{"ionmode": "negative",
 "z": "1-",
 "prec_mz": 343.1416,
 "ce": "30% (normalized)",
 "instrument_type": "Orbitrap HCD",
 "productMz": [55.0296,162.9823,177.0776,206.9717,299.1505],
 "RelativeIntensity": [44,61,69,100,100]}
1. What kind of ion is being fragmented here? [M-H]-
2. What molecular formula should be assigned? C17H20N4O4
